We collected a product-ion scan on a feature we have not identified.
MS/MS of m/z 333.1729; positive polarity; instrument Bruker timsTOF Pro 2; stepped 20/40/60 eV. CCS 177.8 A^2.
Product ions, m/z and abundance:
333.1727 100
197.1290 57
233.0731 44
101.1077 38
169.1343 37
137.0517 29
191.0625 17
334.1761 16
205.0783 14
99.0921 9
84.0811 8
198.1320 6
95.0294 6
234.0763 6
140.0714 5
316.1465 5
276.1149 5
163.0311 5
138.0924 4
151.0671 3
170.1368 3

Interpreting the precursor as [M+H]+ gives M = 333.1729 - 1.0073, i.e. 332.1656 Da.
Formula: C17H21FN4O2, +2.3 ppm, RDBE 9 (one of 42 candidates at 10 ppm).
Product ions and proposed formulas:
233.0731 C12H10FN2O2+, loss of C5H12N2
205.0783 C11H10FN2O+, loss of C6H12N2O
191.0625 C10H8FN2O+, loss of C7H14N2O
169.1343 C9H17N2O+, loss of C8H5FN2O
137.0517 C7H6FN2+, loss of C10H16N2O2
101.1077 C5H13N2+, loss of C12H9FN2O2
99.0921 C5H11N2+, loss of C12H11FN2O2
Bond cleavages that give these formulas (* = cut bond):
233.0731 *C(=O)CCCc1nc(-c2ccc(F)cc2)no1
205.0783 *CCCc1nc(-c2ccc(F)cc2)no1
191.0625 *CCc1nc(-c2ccc(F)cc2)no1
169.1343 *CCCC(=O)N1CCNC(C)C1
Match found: C17H21FN4O2 / CC1CN(C(=O)CCCc2nc(-c3ccc(F)cc3)no2)CCN1
